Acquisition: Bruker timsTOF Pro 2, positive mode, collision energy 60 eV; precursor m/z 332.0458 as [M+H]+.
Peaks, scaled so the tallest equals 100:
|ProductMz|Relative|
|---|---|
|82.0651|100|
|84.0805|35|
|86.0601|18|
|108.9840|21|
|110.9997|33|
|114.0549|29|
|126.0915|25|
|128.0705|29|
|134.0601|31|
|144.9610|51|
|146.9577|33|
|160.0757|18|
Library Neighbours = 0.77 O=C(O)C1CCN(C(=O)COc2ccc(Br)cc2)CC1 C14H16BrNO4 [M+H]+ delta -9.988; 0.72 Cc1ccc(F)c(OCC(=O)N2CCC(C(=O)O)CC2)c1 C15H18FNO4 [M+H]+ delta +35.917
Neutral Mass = 331.0378
Candidate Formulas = C14H10F4NO2P (0.0 ppm), C14H15Cl2NO4 (+2.1 ppm), C7H12Cl2FN7O3 (+6.8 ppm), C14H10N3O5P (+8.2 ppm), C9H13Cl2F2N5O2 (-8.8 ppm); 88 CHNOPSFCl formulas within 10 ppm
Formula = C14H15Cl2NO4
Precursor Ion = C14H16Cl2NO4+
Fragments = 144.9610 C6H3Cl2+; 134.0601 C8H8NO+; 128.0705 C6H10NO2+; 126.0915 C7H12NO+; 114.0549 C5H8NO2+; 110.9997 C6H4Cl+; 84.0805 C5H10N+; 82.0651 C5H8N+
Diagnostic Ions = 84.0805 = tetrahydropyridinium (piperidine type)
Smiles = O=C(O)C1CCN(C(=O)COc2cc(Cl)cc(Cl)c2)CC1
Name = 1-[2-(3,5-dichlorophenoxy)acetyl]piperidine-4-carboxylic acid
